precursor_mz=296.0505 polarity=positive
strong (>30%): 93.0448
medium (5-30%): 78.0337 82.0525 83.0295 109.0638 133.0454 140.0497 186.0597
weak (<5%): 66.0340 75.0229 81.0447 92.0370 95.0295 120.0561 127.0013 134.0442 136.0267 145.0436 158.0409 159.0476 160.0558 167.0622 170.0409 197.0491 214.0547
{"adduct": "[M+H]+", "formula": "C12H10FN3O3S", "rdbe": "9", "smiles": "NC(=O)c1ccncc1NS(=O)(=O)c1ccc(F)cc1", "instrument": "Bruker timsTOF Pro 2", "collision_energy": "60 eV", "ccs": "164.3"}
